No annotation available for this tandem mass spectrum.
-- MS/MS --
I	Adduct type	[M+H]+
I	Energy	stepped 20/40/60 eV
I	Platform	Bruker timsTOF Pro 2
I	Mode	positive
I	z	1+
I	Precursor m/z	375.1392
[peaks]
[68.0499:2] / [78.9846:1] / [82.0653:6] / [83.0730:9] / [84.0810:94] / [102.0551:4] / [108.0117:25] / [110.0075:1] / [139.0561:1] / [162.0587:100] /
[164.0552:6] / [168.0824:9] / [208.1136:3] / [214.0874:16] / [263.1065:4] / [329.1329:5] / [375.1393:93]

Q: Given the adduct [M+H]+, what is the neutral mass? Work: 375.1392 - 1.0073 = 374.1319 Da.
115 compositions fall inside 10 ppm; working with C16H23FN2O5S (+2.0 ppm; RDBE 6).
Breaking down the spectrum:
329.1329 C15H22FN2O3S+, loss of formic acid (or H2O + CO) (CH2O2)
214.0874 C10H13FNO3+, loss of C6H11NO2S
168.0824 C9H11FNO+, loss of C7H13NO4S
162.0587 C6H12NO2S+, loss of C10H12FNO3
108.0117 C2H6NO2S+, loss of C14H18FNO3
102.0551 C4H8NO2+, loss of C12H16FNO3S
84.0810 C5H10N+, loss of C11H14FNO5S; tetrahydropyridinium (piperidine type)
83.0730 C5H9N+, loss of C11H15FNO5S
82.0653 C5H8N+, loss of C11H16FNO5S
For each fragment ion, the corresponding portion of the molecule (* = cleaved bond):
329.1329 *CN(CCOc1ccc(F)cc1)C1CCN(S(C)(=O)=O)CC1
214.0874 *N(CCOc1ccc(F)cc1)CC(=O)O
168.0824 *CN(*)CCOc1ccc(F)cc1
162.0587 *C1CCN(S(C)(=O)=O)CC1
Record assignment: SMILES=CS(=O)(=O)N1CCC(N(CCOc2ccc(F)cc2)CC(=O)O)CC1; formula=C16H23FN2O5S
